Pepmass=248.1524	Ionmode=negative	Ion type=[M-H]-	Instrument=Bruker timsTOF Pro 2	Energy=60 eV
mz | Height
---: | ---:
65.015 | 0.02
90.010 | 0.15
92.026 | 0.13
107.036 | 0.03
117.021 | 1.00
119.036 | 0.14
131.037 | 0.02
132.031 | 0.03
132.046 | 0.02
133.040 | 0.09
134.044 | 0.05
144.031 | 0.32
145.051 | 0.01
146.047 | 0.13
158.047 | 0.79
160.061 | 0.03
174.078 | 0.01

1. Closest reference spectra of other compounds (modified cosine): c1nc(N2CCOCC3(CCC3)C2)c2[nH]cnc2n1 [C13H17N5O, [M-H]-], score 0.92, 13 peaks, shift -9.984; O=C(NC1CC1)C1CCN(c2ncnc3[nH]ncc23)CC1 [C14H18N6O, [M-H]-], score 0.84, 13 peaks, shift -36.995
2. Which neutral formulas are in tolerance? C12H19N5O (+2.9 ppm), C10H24N3O2P (-3.8 ppm), C11H24ClN3O (-4.5 ppm), C12H27NS2 (+4.8 ppm); 6 CHNOPSFCl formulas within 10 ppm
3. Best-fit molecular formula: C12H19N5O
4. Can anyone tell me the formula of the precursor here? C12H18N5O-
5. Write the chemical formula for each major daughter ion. 158.047 C7H4N5-, 146.047 C6H4N5-, 144.031 C6H2N5-, 119.036 C5H3N4-, 117.021 C5HN4-
6. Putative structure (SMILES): n1cnc(N(CCOC)CC(C)C)c2[nH]cnc12
